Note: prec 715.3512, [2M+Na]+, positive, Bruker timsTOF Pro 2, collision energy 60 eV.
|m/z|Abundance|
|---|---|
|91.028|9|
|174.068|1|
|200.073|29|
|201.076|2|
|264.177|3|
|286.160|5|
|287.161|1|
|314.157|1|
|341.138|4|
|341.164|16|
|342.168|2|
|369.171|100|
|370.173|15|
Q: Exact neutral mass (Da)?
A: 346.1805
Q: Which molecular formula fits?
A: C18H23FN4O2
Q: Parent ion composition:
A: C36H46F2N8NaO4+
Q: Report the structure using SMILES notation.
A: COCCC1(C(=O)Nc2nnn(Cc3ccccc3F)c2C)CCC1
Q: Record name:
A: N-{1-[(2-fluorophenyl)methyl]-5-methyl-1H-1,2,3-triazol-4-yl}-1-(2-methoxyethyl)cyclobutane-1-carboxamide
